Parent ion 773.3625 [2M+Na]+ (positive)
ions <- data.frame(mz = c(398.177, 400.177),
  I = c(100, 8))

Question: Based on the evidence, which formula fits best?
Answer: C21H29NO3S
Question: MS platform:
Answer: Bruker timsTOF Pro 2
Question: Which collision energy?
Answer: 40 eV
Question: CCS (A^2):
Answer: 277.5
